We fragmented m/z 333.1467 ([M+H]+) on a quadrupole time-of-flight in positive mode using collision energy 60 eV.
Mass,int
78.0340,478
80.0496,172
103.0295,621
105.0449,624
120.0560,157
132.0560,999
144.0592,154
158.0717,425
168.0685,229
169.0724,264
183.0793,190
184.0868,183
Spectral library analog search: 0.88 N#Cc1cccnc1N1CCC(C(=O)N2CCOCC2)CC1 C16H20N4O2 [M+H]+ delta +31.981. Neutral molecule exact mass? 332.1386. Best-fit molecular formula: C18H16N6O. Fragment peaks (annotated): 158.0717 C9H8N3+; 132.0560 C7H6N3+; 105.0449 C6H5N2+; 103.0295 C6H3N2+; 78.0340 C5H4N+. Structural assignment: N#Cc1cccnc1N1CCC(c2nc(-c3ccccn3)no2)CC1. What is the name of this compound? 2-{4-[3-(pyridin-2-yl)-1,2,4-oxadiazol-5-yl]piperidin-1-yl}pyridine-3-carbonitrile.
